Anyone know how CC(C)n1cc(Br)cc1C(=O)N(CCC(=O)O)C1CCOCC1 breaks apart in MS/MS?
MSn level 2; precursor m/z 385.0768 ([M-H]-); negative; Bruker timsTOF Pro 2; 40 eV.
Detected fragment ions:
# m/z,norm. int.,Annotation
143.945,74,C4H3BrN-
271.007,100,C10H12BrN2O2-
313.037,7,
313.055,25,C13H18BrN2O2-
